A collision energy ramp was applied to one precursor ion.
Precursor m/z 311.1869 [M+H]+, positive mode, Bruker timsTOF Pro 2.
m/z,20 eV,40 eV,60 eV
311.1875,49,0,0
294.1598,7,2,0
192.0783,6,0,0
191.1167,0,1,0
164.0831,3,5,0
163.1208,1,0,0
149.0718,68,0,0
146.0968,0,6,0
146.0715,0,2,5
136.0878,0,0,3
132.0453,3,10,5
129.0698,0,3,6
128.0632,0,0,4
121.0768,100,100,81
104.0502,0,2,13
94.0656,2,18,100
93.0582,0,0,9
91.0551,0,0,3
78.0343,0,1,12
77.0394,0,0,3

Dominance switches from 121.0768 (C7H9N2+) to 94.0656 (C6H8N+) across the collision energy range.
{"fragments": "149.0718 C8H9N2O+; 121.0768 C7H9N2+; 104.0502 C7H6N+; 94.0656 C6H8N+; 78.0343 C5H4N+", "formula": "C18H22N4O", "smiles": "NC(Cc1ccccn1)C(=O)NC1CNCC1c1ccccc1"}
